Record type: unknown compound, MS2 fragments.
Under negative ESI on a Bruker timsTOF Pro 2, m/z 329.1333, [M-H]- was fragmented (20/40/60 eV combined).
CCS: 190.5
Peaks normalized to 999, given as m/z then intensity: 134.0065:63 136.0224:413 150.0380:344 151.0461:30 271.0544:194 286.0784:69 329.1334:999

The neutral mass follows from [M-H]- as 329.1333 + 1.0073 = 330.1406 Da.
Taking C18H22N2O2S from the 59 candidates at 10 ppm (+1.1 ppm error, RDBE 9).
Observed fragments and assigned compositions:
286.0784 C15H14N2O2S-, loss of C3H7
271.0544 C14H11N2O2S-, loss of C4H10
151.0461 C8H9NS-, loss of C10H12NO2
150.0380 C8H8NS-, loss of C10H13NO2
Structure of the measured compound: 6-methyl-2-oxo-N-{1-[4-(propan-2-ylsulfanyl)phenyl]ethyl}-1,2-dihydropyridine-3-carboxamide, C18H22N2O2S, Cc1ccc(C(=O)NC(C)c2ccc(SC(C)C)cc2)c(=O)[nH]1.
